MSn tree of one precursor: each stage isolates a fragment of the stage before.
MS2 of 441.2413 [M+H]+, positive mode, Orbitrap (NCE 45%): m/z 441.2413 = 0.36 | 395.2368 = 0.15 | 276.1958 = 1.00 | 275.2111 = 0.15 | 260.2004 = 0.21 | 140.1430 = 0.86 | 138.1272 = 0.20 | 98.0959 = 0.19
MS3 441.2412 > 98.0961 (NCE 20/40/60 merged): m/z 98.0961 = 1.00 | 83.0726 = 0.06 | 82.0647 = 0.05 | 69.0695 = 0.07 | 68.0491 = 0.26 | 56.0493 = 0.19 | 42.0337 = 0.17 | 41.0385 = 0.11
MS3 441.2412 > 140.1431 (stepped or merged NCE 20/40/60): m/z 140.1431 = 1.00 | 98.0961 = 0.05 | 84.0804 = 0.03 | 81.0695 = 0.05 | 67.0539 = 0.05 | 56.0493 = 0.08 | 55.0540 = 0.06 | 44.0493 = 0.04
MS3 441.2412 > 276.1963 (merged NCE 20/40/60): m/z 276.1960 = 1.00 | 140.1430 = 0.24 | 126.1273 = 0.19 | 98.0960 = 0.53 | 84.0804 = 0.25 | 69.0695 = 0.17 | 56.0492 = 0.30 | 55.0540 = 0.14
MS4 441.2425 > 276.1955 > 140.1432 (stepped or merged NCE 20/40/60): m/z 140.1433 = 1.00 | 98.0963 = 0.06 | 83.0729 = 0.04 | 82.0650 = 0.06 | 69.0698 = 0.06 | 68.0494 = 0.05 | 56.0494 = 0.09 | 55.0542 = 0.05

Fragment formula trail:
C22H37N2O5S+ -(C16H25NO5S)-> C6H12N+
C22H37N2O5S+ -(C13H19NO5S)-> C9H18N+
C22H37N2O5S+ -(C5H11NO3S)-> C17H26NO2+ -(C8H8O2)-> C9H18N+
FORMULA	C22H36N2O5S
CLASS	Carboxylic acids and derivatives / Amino acids, peptides, and analogues
SMILES	CCCCS(=O)(=O)NC(Cc1ccc(OCCCCC2CCNCC2)cc1)C(=O)O
NAME	tirofiban
